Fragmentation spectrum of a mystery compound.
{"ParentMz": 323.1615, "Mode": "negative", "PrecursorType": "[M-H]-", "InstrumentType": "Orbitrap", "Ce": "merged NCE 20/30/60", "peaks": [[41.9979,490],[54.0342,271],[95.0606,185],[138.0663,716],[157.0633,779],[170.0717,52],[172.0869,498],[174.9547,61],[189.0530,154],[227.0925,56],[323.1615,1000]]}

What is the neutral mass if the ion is [M-H]-? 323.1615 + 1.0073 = 324.1688 Da.
Even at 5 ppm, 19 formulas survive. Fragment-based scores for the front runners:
C12H20F4N6 +0.7 ppm, 61%
C9H24N8O3S -1.3 ppm, 93%
C17H20N6O -3.3 ppm, 98%
C10H25N6O4P +4.0 ppm, 77%
Preferred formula C17H20N6O -- -3.3 ppm, RDBE 11, strongest fragment support.
Fragment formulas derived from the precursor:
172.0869 C10H10N3-, loss of C7H9N3O
157.0633 C9H7N3-, loss of C8H12N3O
138.0663 C6H8N3O-, loss of C11H11N3
54.0342 C3H4N-, loss of C14H15N5O
41.9979 CNO-, loss of C16H19N5; cyanate
Pretty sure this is Cc1cc(C(=O)NCCc2nnc(-c3ccccc3)n2C)n(C)n1 - formula checks out as C17H20N6O.
